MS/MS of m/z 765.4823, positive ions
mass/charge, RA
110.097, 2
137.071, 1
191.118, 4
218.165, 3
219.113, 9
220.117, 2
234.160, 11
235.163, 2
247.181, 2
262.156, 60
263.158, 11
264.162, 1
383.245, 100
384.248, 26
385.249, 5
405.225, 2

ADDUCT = [2M+H]+
FORMULA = C22H30N4O2
FRAGMENTS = 383.245 C22H31N4O2+, 262.156 C14H20N3O2+, 234.160 C13H20N3O+, 219.113 C12H15N2O2+, 191.118 C11H15N2O+
SMILES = Cc1ccc(NC(=O)C2(CNC(=O)C3(C#N)CCCNC3)CCCC2)cc1C
INSTRUMENT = Bruker timsTOF Pro 2
COLLISION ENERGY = stepped 20/40/60 eV
CCS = 277.2
